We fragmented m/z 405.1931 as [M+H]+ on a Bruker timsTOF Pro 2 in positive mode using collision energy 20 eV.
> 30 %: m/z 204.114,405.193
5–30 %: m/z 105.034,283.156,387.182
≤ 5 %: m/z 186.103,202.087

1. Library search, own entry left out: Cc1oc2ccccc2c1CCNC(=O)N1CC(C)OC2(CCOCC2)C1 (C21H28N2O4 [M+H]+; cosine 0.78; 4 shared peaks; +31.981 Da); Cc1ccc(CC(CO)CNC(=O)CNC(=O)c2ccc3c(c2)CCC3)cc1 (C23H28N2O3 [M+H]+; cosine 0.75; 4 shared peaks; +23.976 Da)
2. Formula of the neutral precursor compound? C23H24N4O3
3. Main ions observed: 387.182 C23H23N4O2+, 283.156 C16H19N4O+, 204.114 C11H14N3O+, 105.034 C7H5O+
4. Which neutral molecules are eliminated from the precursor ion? H2O (water) to 387.182
5. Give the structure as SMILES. CC(CNC(=O)c1ccccc1)c1noc(C2CCN(Cc3ccccc3)C2=O)n1
